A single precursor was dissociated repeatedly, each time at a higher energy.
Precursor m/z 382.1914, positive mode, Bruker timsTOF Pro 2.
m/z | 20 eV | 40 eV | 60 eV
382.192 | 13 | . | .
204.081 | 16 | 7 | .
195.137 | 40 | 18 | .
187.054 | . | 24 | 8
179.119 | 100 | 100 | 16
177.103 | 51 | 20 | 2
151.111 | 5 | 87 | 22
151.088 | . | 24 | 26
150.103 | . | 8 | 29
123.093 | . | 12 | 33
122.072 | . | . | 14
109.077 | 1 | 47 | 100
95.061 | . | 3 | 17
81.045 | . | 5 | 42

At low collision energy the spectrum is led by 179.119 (C10H15N2O+); at high energy, 109.077 (C6H9N2+) takes over.
Which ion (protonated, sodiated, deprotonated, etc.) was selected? [M+H]+. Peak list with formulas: 179.119 C10H15N2O+, 177.103 C10H13N2O+, 151.088 C8H11N2O+, 150.103 C8H12N3+, 123.093 C7H11N2+, 122.072 C6H8N3+, 109.077 C6H9N2+, 95.061 C5H7N2+. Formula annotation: C17H27N5O3S. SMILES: CCn1cc(C2OCCCC2NS(=O)(=O)c2cn(CC(C)C)cn2)cn1.
